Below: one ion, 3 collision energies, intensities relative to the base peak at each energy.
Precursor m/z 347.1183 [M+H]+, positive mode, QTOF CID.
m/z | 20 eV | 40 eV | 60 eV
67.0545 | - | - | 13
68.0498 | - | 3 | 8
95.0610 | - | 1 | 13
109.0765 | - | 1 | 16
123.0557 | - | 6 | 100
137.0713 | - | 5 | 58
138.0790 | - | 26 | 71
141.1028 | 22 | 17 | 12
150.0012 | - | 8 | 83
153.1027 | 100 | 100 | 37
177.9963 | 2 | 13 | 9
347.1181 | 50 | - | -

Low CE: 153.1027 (C8H13N2O+) most intense. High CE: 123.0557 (C6H7N2O+) most intense.
Major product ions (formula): 177.9963 C8H4NO2S+; 153.1027 C8H13N2O+; 150.0012 C7H4NOS+; 141.1028 C7H13N2O+; 138.0790 C7H10N2O+; 137.0713 C7H9N2O+; 123.0557 C6H7N2O+; 109.0765 C6H9N2+
State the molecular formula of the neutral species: C16H18N4O3S
Putative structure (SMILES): CCc1nn(C)c(OC)c1CNC(=O)c1cnc(-c2ccco2)s1
